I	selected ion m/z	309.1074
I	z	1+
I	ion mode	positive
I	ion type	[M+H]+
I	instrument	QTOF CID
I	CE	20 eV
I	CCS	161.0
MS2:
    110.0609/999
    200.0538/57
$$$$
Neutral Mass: 308.0995
Precursor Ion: C15H18FN2O2S+
Fragments: 200.0538 C9H11FNOS+
Formula: C15H17FN2O2S
Rdbe: 8
Groups: amide; thioether; benzene ring; aryl fluoride
Smiles: Cc1noc(C)c1CSCC(=O)NCc1ccc(F)cc1
